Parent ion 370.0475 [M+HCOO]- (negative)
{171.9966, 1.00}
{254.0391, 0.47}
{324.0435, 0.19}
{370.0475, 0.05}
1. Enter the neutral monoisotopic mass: 325.0493
2. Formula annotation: C13H12ClF4NO2
3. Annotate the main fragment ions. 324.0435 C13H11ClF4NO2-, 254.0391 C12H10ClFNO2-, 171.9966 C7H4ClFNO-
4. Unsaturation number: 6
5. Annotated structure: N1(C(=O)c2ccc(F)c(Cl)c2)CCC(O)(C(F)(F)F)CC1
6. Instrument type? Bruker timsTOF Pro 2
7. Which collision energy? 20 eV
8. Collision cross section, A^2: 175.1
